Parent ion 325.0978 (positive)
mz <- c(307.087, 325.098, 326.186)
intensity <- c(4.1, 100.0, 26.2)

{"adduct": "[M+Na]+", "candidate_formulas": "C14H20FO4P (+0.8 ppm), C16H18N2O2S (-1.1 ppm), C10H21Cl2FN4O (+3.1 ppm); 25 CHNOPSFCl formulas within 5 ppm", "formula": "C16H18N2O2S", "rdbe": "9", "groups": "amide; alcohol; benzene ring; thiophene", "name": "N'-[1-(5-ethyl-2-thienyl)ethylidene]-2-hydroxy-2-phenylacetohydrazide", "smiles": "CC(=NNC(=O)C(O)c1ccccc1)c1ccc(CC)s1", "instrument": "Orbitrap ID-X", "collision_energy": "20% (normalized)"}
